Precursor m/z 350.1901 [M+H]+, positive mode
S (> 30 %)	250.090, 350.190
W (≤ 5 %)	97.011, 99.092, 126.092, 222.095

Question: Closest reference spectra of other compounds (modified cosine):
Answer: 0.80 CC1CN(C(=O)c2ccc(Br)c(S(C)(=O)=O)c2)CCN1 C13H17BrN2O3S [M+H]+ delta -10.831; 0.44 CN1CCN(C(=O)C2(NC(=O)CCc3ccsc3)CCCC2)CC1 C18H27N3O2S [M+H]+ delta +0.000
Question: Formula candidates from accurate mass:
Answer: C16H21F2N7 (+0.5 ppm), C12H26F3N3O5 (+1.1 ppm), C18H27N3O2S (+1.2 ppm), C15H25F2N3O4 (+4.3 ppm); 39 CHNOPSFCl formulas within 10 ppm
Question: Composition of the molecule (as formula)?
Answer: C18H27N3O2S
Question: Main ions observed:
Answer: 250.090 C13H16NO2S+; 97.011 C5H5S+
Question: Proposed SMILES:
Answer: CN1CCN(Cc2ccc(C(=O)N3CCOC4CCCC43)s2)CC1
Question: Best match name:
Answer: rac-1-({5-[(4aR,7aS)-octahydrocyclopenta[b][1,4]oxazine-4-carbonyl]thiophen-2-yl}methyl)-4-methylpiperazine
Question: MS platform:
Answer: Bruker timsTOF Pro 2
Question: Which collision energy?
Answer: 20 eV
Question: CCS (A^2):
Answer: 193.5
